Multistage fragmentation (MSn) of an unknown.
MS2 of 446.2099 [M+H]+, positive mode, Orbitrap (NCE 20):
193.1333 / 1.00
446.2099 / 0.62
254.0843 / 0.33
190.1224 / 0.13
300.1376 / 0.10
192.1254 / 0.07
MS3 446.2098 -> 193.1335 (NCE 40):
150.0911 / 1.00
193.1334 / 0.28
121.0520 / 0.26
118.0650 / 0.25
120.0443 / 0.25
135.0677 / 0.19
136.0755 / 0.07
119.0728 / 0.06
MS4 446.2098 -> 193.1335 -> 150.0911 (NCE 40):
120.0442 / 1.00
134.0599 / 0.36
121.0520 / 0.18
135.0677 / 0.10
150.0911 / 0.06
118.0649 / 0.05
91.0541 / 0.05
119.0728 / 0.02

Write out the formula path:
C23H32N3O4S+ -(C12H15NO3S)-> C11H17N2O+ -(C2H5N)-> C9H12NO+
FORMULA	C23H31N3O4S
SMILES	C1CN(S(=O)(=O)CCNC(=O)CCCc2ccccc2)CCN1c1ccccc1OC
